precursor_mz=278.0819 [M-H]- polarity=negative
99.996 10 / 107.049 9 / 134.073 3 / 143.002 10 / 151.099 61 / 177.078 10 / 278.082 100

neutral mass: 279.0887
candidate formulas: C15H15F2NS (-0.5 ppm), C12H14ClN5O (+1.8 ppm), C14H14FNO4 (-5.4 ppm), C9H17F4NO2S (-8.7 ppm); 32 CHNOPSFCl formulas within 10 ppm
formula: C12H14ClN5O
smiles: c1nc(C2CCCCN2C(=O)c2cc(Cl)c[nH]2)n[nH]1
instrument: Bruker timsTOF Pro 2
collision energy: 20/40/60 eV combined
ccs: 161.8
